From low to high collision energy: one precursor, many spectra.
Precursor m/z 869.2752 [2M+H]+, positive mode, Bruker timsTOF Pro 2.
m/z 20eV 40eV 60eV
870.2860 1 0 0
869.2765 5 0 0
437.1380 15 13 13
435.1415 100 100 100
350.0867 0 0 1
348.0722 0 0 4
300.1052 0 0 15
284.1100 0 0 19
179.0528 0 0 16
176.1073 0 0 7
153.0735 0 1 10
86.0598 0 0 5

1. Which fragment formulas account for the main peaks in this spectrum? 179.0528 C10H11OS+, 153.0735 C9H13S+
2. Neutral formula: C21H26N2O4S2
3. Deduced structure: O=C(NCc1ccc(S(=O)(=O)N2CCOCC2)cc1)c1cc2c(s1)CCCCC2
4. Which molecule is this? N-{[4-(morpholine-4-sulfonyl)phenyl]methyl}-4H,5H,6H,7H,8H-cyclohepta[b]thiophene-2-carboxamide
